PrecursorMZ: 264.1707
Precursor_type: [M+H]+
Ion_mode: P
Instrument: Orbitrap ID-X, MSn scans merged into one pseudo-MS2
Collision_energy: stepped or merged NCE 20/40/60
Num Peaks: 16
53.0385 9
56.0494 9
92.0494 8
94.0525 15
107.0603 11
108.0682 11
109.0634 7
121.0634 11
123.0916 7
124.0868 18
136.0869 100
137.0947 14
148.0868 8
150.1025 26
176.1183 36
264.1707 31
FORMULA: C14H21N3O2
SMILES: CCc1cc(N2CCCC(CCC(=O)O)C2)ncn1
